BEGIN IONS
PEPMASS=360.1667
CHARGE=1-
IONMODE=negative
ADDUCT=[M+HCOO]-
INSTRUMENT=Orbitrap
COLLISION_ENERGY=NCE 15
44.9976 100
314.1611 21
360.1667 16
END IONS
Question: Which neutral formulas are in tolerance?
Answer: C16H29NOS2 (-1.8 ppm), C9H26FN7S2 (+3.1 ppm), C16H21N5O2 (-3.3 ppm), C8H23ClFN9O (-4.2 ppm); 13 CHNOPSFCl formulas within 5 ppm
Question: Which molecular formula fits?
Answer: C16H21N5O2
Question: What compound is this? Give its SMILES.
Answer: C1CC(NC(=O)NCc2ccc(-c3ccnn3C)nc2)CCO1
